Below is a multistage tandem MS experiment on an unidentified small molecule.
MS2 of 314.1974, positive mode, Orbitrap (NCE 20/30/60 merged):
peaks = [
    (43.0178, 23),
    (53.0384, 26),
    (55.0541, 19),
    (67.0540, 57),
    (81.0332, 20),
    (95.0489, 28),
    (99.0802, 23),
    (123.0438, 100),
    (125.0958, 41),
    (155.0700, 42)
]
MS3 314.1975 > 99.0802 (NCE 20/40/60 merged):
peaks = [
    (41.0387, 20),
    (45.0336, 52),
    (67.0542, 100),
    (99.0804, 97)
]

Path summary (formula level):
C16H28NO5+ -(C10H17NO4)-> C6H11O+
- Which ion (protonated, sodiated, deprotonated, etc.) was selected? [M+NH4]+
- Chemical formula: C16H24O5
- Connectivity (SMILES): COC1C(=O)CCC2(CO2)C1(O)C1(C)OC1CC=C(C)C
- Record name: Ovalicin
- Has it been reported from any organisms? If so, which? Pseudallescheria boydii
